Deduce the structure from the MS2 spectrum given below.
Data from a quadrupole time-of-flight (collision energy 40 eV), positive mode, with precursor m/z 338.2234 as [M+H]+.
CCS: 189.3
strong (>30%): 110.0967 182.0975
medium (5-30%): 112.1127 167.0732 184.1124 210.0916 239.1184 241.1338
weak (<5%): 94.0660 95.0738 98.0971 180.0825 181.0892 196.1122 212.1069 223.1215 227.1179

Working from [M+H]+: M = 338.2234 - 1.0073 = 337.2161 Da.
Considering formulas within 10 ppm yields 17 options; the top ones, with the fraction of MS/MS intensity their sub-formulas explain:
C18H28FN3O2 -1.3 ppm, 71%
C21H27N3O +2.1 ppm, 97%
C13H31N5O3S +4.0 ppm, 87%
Final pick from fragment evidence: C21H27N3O, at +2.1 ppm, RDBE 10.
My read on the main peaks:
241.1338 C15H17N2O+, loss of C6H11N
239.1184 C15H15N2O+, loss of C6H13N
210.0916 C14H12NO+, loss of C7H16N2
184.1124 C13H14N+, loss of C8H14N2O
182.0975 C13H12N+, loss of C8H16N2O
167.0732 C12H9N+, loss of C9H19N2O
110.0967 C7H12N+, loss of C14H16N2O
The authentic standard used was 2-cyclopropyl-6-methyl-N-[(1-methylpiperidin-3-yl)methyl]quinoline-4-carboxamide, C21H27N3O, SMILES n1c(C2CC2)cc(C(=O)NCC2CCCN(C)C2)c2cc(C)ccc12.
